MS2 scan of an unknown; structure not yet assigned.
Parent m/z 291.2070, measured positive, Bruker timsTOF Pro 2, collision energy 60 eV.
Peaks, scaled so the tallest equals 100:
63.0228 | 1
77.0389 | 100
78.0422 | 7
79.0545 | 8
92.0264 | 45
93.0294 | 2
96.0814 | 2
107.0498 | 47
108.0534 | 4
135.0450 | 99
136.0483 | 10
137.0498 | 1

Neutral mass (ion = [M+H]+): 291.2070 - 1.0073 = 290.1997 Da.
8 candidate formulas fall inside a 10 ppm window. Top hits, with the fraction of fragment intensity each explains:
C17H26N2O2 +1.0 ppm, 94%
C10H26N8S -1.3 ppm, 62%
C14H27FN2O3 -2.9 ppm, 63%
C12H27ClN6 +4.0 ppm, 59%
Note: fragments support C17H26N2O2 best. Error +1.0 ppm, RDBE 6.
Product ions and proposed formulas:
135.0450 C8H7O2+, loss of C9H20N2; methylenedioxybenzyl or methoxybenzoyl
107.0498 C7H7O+, loss of C10H20N2O
92.0264 C6H4O+, loss of C11H23N2O
79.0545 C6H7+, loss of C11H20N2O2
77.0389 C6H5+, loss of C11H22N2O2; phenyl
Substructures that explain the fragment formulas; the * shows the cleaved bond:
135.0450 *C(=O)c1ccc(OC)cc1
107.0498 *c1ccc(OC)cc1
92.0264 *Oc1ccc(*)cc1
79.0545 *c1ccc(*)cc1
Conclusion: 4-methoxy-N-{[1-(propan-2-yl)piperidin-3-yl]methyl}benzamide, C17H26N2O2, COc1ccc(C(=O)NCC2CCCN(C(C)C)C2)cc1.
Stereochemical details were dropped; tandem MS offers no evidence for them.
